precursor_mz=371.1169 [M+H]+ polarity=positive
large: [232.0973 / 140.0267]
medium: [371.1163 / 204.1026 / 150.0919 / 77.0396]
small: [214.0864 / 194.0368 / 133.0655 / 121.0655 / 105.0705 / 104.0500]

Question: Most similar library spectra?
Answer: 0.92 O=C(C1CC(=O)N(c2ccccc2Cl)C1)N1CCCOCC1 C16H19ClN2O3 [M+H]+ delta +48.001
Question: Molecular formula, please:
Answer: C20H19ClN2O3
Question: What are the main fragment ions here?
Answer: 232.0973 C13H14NO3+; 204.1026 C12H14NO2+; 140.0267 C7H7ClN+
Question: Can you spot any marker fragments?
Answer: 77.0396 = phenyl
Question: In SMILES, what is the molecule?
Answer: O=C(C1CC(=O)N(c2ccccc2Cl)C1)N1CCc2ccc(O)cc2C1
Question: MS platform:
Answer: Bruker timsTOF Pro 2
Question: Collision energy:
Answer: 20/40/60 eV combined
Question: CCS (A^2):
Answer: 189.8
